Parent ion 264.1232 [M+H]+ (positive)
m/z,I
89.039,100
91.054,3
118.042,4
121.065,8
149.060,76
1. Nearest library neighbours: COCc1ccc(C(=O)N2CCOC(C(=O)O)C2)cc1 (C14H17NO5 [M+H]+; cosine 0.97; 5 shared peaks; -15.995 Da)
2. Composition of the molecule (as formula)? C14H17NO4
3. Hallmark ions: 91.054 = benzyl/tropylium
4. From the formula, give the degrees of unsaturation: 7
5. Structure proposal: COCc1ccc(C(=O)N2CCCC2C(=O)O)cc1
6. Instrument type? Bruker timsTOF Pro 2
7. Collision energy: 40 eV
8. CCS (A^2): 161.2
